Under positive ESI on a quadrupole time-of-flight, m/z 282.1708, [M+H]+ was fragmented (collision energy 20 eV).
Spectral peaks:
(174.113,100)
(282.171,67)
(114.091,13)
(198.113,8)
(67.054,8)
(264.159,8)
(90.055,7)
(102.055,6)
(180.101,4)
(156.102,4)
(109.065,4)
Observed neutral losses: H2O (water) to 264.159. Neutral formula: C15H23NO4. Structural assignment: O=C(O)CCN(C(=O)CC1C=CCC1)C1CCOCC1. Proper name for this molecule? 3-[2-(cyclopent-2-en-1-yl)-N-(oxan-4-yl)acetamido]propanoic acid.
